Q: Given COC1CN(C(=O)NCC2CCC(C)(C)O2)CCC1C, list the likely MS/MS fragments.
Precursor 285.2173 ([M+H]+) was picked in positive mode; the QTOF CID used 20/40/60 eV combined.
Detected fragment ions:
70.065;5
82.066;8
83.073;5
84.081;4
88.040;6
95.086;4
96.081;7
97.089;4
98.097;24
112.113;6
114.056;4
124.076;5
130.124;35
156.103;48
267.208;9
285.218;100
Collision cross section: 166.6
